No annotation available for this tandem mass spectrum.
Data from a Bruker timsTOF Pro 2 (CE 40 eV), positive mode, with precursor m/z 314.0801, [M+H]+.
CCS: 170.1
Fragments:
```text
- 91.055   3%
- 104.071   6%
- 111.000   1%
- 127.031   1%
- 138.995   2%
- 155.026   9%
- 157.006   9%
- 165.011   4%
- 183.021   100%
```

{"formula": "C14H16ClNO5", "smiles": "Clc1cc(CC(=O)NC(C)(C)C(=O)O)cc2c1OCCO2"}
